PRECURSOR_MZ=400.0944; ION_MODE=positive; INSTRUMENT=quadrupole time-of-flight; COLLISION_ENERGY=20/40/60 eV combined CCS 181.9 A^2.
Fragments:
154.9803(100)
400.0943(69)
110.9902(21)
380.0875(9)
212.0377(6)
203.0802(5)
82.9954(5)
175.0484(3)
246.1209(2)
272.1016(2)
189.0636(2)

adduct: [M+H]+
neutral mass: 399.0864
formula: C17H16F3N3O3S
name: 5-{4-[5-(trifluoromethyl)pyridin-2-yl]-1,4-diazepane-1-carbonyl}thiophene-2-carboxylic acid
smiles: O=C(O)c1ccc(C(=O)N2CCCN(c3ccc(C(F)(F)F)cn3)CC2)s1
